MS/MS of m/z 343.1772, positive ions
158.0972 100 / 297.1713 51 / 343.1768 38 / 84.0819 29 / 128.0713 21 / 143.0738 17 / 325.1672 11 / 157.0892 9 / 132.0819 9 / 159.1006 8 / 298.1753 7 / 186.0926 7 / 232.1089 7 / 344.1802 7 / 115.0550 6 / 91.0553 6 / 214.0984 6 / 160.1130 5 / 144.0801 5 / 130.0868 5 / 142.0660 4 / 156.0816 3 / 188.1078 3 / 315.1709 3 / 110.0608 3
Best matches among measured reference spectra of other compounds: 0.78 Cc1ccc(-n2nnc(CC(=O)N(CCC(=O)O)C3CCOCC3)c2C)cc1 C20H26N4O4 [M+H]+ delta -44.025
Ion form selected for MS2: [M+H]+
Q: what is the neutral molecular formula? C18H22N4O3
For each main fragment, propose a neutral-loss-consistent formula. 297.1713 C17H21N4O+, 128.0713 C6H10NO2+, 84.0819 C5H10N+
Are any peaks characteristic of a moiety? 84.0819 = tetrahydropyridinium (piperidine type)
Output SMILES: Cc1ccc(-n2nnc(CC(=O)N3CCCCC3C(=O)O)c2C)cc1
Instrument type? Bruker timsTOF Pro 2
CE: stepped 20/40/60 eV
Collision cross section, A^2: 186.8
